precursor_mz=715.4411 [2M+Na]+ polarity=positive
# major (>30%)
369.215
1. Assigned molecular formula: C20H30N2O3
2. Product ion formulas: 369.215 C20H30N2NaO3+
3. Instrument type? Bruker timsTOF Pro 2
4. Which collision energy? 60 eV
5. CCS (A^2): 278.1
